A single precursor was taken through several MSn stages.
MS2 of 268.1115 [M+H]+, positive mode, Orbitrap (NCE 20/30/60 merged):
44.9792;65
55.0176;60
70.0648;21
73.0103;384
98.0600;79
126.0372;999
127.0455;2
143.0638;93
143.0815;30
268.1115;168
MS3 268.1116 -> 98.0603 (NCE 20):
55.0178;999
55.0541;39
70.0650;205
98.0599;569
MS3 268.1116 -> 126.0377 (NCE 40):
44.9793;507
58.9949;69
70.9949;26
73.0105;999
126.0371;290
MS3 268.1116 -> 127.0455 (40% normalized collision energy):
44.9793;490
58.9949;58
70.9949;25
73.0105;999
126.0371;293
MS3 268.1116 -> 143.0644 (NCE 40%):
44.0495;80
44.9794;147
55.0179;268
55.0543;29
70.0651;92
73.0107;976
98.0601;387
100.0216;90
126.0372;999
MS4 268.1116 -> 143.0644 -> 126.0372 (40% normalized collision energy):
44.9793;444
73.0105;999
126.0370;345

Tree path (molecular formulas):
C12H18N3O2S+ -(C7H10N2OS)-> C5H8NO+
C12H18N3O2S+ -(C6H10N2O2)-> C6H8NS+
C12H18N3O2S+ -(C6H9N2O2)-> C6H9NS+
C12H18N3O2S+ -(C6H7NO2)-> C6H11N2S+ -(H3N)-> C6H8NS+
Formula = C12H17N3O2S
Smiles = Cc1cnc(C(C)NC(=O)C2CCCC(=O)N2)s1
